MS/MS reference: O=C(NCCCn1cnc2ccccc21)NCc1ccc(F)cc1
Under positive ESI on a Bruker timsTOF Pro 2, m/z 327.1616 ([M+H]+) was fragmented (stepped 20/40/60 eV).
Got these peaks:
s above 30% of base peak: [109.045 [C7H6F+]	209.109 [C11H14FN2O+]	327.162 [C18H20FN4O+]]
m 5-30%: [83.029	132.045 [C8H6NO+]	189.103 [C11H13N2O+]]
w below 5%: [119.060 [C7H7N2+]	202.098 [C11H12N3O+]]
Collision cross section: 175.1
